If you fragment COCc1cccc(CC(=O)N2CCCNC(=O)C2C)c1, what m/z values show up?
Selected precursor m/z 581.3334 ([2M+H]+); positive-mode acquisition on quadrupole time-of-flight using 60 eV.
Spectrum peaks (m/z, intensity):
# STRONG (>30%)
105.070 127.087 131.049 174.092 176.107 231.150
# MEDIUM (5-30%)
72.081 101.107 160.076 186.092 188.108 214.123
CCS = 226.3
